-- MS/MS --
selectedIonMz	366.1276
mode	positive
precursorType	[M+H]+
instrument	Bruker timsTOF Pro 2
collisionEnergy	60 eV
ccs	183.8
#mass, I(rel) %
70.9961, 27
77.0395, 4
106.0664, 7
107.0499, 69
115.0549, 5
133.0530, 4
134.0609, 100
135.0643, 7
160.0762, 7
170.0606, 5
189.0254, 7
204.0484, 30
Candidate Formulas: C9H24FN5O5S2 (+0.1 ppm), C13H19N9S2 (-0.4 ppm), C20H19N3O2S (+1.4 ppm), C9H22ClF2N7O2S (-2.5 ppm), C12H23F4N3OS2 (-4.2 ppm); 106 CHNOPSFCl formulas within 10 ppm
Formula: C20H19N3O2S
Fragments: 204.0484 C11H10NOS+, 107.0499 C7H7O+, 106.0664 C7H8N+
Smiles: COc1ccccc1-c1nc(CN2c3ccccc3CC2C(N)=O)cs1
